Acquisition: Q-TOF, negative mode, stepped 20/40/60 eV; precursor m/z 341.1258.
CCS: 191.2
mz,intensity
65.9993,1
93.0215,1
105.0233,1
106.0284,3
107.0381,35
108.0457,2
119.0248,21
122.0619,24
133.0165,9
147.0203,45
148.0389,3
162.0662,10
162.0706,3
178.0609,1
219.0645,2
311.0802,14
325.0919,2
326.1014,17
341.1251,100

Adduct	[M-H]-
Formula	C17H18N4O4
Smiles	COc1cc(CNc2nc(-c3ccc(OC)c(OC)c3)no2)ccn1
